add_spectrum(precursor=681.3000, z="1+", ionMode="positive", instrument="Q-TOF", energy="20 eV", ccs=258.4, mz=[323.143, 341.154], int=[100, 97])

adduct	[2M+H]+
formula	C16H24N2O4S
